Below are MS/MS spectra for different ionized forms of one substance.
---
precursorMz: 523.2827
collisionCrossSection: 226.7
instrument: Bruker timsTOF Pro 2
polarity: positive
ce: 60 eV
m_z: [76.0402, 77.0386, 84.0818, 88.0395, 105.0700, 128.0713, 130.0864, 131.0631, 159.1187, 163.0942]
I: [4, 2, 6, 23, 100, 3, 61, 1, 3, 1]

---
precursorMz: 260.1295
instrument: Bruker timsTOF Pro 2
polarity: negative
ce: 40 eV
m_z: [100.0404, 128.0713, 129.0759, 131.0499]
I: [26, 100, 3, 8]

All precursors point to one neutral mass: 261.1377 from 523.2827 as [2M+H]+, 261.1368 from 260.1295 as [M-H]-.
{"formula": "C15H19NO3", "fragments": "from the [2M+H]+ precursor, 130.0864 C6H12NO2+, 105.0700 C8H9+, 88.0395 C3H6NO2+, 84.0818 C5H10N+, 76.0402 C2H6NO2+", "smiles": "Cc1ccc(CC(=O)N(CC(=O)O)C2CCC2)cc1"}
